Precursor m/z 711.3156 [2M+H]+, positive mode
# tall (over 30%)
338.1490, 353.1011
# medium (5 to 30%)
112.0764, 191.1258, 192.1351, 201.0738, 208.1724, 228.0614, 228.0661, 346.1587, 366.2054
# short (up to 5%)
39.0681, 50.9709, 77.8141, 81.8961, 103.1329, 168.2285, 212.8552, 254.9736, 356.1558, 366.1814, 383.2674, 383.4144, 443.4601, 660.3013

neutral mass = 355.1532
formula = C19H21N3O4
fragments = 338.1490 C19H20N3O3+; 228.0661 C13H10NO3+; 112.0764 C6H10NO+
smiles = COc1cccc(Oc2ccc(C(=O)NC3CCC(=O)NC3C)nc2)c1
name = 5-(3-methoxyphenoxy)-N-(2-methyl-6-oxopiperidin-3-yl)pyridine-2-carboxamide
instrument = Bruker timsTOF Pro 2
collision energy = 60 eV
ccs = 255.8
